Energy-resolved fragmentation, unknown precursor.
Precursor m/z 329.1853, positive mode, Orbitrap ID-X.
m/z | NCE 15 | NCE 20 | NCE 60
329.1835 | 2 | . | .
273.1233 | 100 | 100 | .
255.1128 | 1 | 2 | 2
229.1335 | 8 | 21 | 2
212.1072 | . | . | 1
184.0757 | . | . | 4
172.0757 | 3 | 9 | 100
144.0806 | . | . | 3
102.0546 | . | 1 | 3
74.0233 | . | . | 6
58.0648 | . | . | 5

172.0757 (C11H10NO+) becomes the base peak at high energy, while 273.1233 (C15H17N2O3+) holds that role at low energy.
The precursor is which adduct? [M+H]+
Write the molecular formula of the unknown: C19H24N2O3
Suggested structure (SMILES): CC(C)(C)OC(=O)NCCCOc1ccc(-c2ccccn2)cc1
